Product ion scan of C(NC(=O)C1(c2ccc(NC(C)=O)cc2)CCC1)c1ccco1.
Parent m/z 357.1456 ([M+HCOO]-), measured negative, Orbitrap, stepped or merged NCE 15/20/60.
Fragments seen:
41.998 0.03
44.998 0.82
118.066 0.08
160.076 0.18
187.050 0.03
188.071 0.03
202.074 0.02
203.082 0.04
283.108 0.10
311.140 1.00
